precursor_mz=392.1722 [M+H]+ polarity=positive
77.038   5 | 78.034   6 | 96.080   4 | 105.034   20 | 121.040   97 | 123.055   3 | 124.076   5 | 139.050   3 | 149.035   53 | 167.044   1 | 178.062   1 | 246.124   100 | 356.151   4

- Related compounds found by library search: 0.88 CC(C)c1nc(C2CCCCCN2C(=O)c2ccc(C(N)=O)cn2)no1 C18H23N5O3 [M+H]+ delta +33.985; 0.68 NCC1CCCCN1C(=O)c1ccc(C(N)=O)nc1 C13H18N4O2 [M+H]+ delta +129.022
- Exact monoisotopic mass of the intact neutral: 391.1644
- Top-ranked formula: C21H21N5O3
- Major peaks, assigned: 246.124 C13H16N3O2+, 149.035 C7H5N2O2+, 121.040 C6H5N2O+, 105.034 C7H5O+, 78.034 C5H4N+
- Structure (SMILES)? NC(=O)c1ccc(C(=O)N2CCCCCC2c2noc(-c3ccccc3)n2)nc1
- MS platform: Bruker timsTOF Pro 2
- Collision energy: 40 eV
- Collision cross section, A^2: 197.0
